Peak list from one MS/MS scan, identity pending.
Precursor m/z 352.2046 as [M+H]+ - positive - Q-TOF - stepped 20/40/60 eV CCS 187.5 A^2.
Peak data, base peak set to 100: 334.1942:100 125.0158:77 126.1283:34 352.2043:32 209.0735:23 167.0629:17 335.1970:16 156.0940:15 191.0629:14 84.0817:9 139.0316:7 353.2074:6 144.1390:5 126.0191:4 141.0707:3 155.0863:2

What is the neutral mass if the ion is [M+H]+? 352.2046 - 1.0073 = 351.1973 Da.
Of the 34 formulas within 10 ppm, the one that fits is C20H30ClNO2 (+2.3 ppm, RDBE 6).
Key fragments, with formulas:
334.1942 C20H29ClNO+, loss of water (H2O)
209.0735 C12H14ClO+, loss of C8H17NO
167.0629 C10H12Cl+, loss of C10H19NO2
126.1283 C8H16N+, loss of C12H15ClO2
125.0158 C7H6Cl+, loss of C13H25NO2; chlorobenzyl
Bond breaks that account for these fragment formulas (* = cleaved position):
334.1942 *C1(CCC)CCN(C(=O)CC(C)(C)Cc2ccc(Cl)cc2)CC1
209.0735 *C(=O)CC(C)(C)Cc1ccc(Cl)cc1
167.0629 *C(C)(C)Cc1ccc(Cl)cc1
126.1283 *N1CCC(*)(CCC)CC1
With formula C20H30ClNO2, the structure that explains the spectrum is CCCC1(O)CCN(C(=O)CC(C)(C)Cc2ccc(Cl)cc2)CC1.
